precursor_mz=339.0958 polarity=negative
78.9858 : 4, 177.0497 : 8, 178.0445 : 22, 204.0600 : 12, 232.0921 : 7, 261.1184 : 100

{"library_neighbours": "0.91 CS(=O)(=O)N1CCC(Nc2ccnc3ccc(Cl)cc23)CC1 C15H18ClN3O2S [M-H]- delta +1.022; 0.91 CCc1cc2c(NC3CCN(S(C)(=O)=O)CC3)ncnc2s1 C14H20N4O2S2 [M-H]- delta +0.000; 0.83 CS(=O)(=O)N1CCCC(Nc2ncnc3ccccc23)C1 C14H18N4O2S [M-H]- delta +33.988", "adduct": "[M-H]-", "candidate_formulas": "C14H20N4O2S2 (+0.9 ppm), C16H15F3N2O3 (-1.2 ppm), C14H14F6N2O (+6.0 ppm), C8H20ClF3N6OS (-8.6 ppm); 91 CHNOPSFCl formulas within 10 ppm", "formula": "C14H20N4O2S2", "precursor_ion": "C14H19N4O2S2-", "rdbe": "7", "groups": "sulfonamide; piperidine; thiophene; pyrimidine", "smiles": "Cc1nc(NC2CCN(S(C)(=O)=O)CC2)c2c(C)csc2n1", "name": "N-{2,5-dimethylthieno[2,3-d]pyrimidin-4-yl}-1-methanesulfonylpiperidin-4-amine", "instrument": "Bruker timsTOF Pro 2", "collision_energy": "40 eV", "ccs": "179.2"}
